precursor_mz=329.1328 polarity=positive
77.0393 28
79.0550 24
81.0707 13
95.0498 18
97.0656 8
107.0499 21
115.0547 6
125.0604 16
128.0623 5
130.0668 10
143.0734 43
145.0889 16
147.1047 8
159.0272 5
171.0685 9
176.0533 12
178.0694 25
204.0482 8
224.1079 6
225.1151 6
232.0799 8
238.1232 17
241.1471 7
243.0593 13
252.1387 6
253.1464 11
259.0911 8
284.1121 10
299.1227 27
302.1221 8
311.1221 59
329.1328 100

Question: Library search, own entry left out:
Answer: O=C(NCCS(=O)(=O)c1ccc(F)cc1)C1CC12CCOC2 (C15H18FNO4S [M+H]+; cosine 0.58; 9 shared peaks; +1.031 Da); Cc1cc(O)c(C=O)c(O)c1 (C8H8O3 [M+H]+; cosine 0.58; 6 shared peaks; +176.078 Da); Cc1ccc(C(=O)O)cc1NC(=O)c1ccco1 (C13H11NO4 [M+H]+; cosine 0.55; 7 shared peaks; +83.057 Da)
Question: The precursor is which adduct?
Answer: [M+H]+
Question: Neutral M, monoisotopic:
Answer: 328.1245
Question: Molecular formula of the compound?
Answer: C18H20N2O2S
Question: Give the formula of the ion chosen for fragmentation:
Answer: C18H21N2O2S+
Question: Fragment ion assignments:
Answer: 311.1221 C18H19N2OS+, 299.1227 C17H19N2OS+, 107.0499 C7H7O+, 79.0550 C6H7+, 77.0393 C6H5+
Question: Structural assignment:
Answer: O=C(Nc1nc2c3c(ccc2s1)CCCC3)C1CC12CCOC2
Question: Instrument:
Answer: Bruker timsTOF Pro 2
Question: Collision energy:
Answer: 20/40/60 eV combined
Question: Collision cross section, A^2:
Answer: 185.5
